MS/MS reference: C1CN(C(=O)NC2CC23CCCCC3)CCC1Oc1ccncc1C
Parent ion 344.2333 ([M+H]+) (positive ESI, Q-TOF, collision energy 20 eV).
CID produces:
**large** 84.0811 [C5H10N+] / 110.0611 [C6H8NO+] / 235.1814 [C14H23N2O+]
**medium** 344.2336 [C20H30N3O2+]
**small** 127.0875 [C6H11N2O+] / 139.0873 [C7H11N2O+]
